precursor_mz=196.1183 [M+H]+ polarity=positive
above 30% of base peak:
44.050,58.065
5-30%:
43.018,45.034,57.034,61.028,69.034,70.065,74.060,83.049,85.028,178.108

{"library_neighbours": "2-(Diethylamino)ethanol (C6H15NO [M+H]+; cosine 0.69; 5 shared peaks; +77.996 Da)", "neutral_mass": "195.1107", "formula": "C7H17NO5", "class": "Organic oxygen compounds > Organooxygen compounds > Carbohydrates and carbohydrate conjugates", "smiles": "CNCC(O)C(O)C(O)C(O)CO", "name": "meglumine", "instrument": "Orbitrap ID-X", "collision_energy": "NCE 45%"}
